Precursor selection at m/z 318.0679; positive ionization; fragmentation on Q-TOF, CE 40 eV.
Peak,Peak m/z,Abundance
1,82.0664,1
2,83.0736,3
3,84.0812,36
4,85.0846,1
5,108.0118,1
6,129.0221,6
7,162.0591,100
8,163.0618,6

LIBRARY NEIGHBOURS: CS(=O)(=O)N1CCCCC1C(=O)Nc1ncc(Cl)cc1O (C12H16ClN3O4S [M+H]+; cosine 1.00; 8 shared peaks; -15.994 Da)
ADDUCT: [M+H]+
NEUTRAL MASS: 317.0601
CANDIDATE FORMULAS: C13H11F4N3S (-1.1 ppm), C12H16ClN3O3S (+1.7 ppm), C13H9ClFN7 (+4.5 ppm); 67 CHNOPSFCl formulas within 10 ppm
FORMULA: C12H16ClN3O3S
PRECURSOR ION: C12H17ClN3O3S+
FRAGMENTS: 162.0591 C6H12NO2S+, 129.0221 C5H6ClN2+, 84.0812 C5H10N+, 83.0736 C5H9N+
NAME: N-(5-chloropyridin-2-yl)-1-methanesulfonylpiperidine-2-carboxamide
SMILES: CS(=O)(=O)N1CCCCC1C(=O)Nc1ccc(Cl)cn1
